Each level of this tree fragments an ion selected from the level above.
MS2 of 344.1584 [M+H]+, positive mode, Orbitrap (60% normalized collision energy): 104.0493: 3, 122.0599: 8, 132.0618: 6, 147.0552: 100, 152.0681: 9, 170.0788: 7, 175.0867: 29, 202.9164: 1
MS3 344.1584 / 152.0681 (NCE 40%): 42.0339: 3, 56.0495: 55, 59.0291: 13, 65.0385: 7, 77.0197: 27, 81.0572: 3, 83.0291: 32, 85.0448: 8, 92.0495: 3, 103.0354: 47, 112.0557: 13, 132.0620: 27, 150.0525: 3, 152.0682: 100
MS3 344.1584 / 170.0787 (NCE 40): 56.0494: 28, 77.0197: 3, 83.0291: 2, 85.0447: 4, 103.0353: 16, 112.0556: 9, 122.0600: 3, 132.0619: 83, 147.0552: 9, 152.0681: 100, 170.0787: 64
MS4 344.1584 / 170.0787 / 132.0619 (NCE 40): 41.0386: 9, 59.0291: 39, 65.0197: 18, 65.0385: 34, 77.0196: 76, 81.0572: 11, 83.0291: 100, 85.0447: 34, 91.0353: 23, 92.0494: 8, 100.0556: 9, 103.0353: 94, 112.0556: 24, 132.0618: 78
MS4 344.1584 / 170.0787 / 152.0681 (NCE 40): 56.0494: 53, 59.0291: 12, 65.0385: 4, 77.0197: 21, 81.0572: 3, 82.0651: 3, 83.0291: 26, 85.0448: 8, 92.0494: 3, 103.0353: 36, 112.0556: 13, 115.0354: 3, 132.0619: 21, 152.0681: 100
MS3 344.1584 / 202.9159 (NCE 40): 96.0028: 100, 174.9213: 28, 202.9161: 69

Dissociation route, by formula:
C16H21F3N3O2+, minus C10H12N2O2 gives C6H9F3N+
C16H21F3N3O2+, minus C10H10N2O gives C6H11F3NO+, minus FH3O gives C6H8F2N+
C16H21F3N3O2+, minus C10H10N2O gives C6H11F3NO+, minus H2O gives C6H9F3N+
Question: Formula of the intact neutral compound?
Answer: C16H20F3N3O2
Question: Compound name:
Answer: N-(5-cyclobutylpyridin-2-yl)-4-hydroxy-4-(trifluoromethyl)piperidine-1-carboxamide
Question: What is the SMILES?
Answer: O=C(Nc1ccc(C2CCC2)cn1)N1CCC(O)(C(F)(F)F)CC1
